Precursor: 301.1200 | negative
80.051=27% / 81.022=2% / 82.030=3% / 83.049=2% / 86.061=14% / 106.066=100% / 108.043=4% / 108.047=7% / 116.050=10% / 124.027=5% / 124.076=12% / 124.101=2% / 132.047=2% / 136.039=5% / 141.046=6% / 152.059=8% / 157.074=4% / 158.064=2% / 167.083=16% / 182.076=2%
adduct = [M-H]-
neutral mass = 302.1267
candidate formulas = C16H18N2O4 (+2.1 ppm), C14H20F2N2OS (+2.8 ppm), C13H22ClF3O2 (+4.1 ppm), C12H22F3O3P (+4.7 ppm), C8H23ClN6O2S (-6.3 ppm); 41 CHNOPSFCl formulas within 10 ppm
formula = C16H18N2O4
smiles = Cc1ccc(C(=O)O)cc1NC(=O)c1nc(C(C)C)oc1C
name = 4-methyl-3-[5-methyl-2-(propan-2-yl)-1,3-oxazole-4-amido]benzoic acid
instrument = Bruker timsTOF Pro 2
collision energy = 60 eV
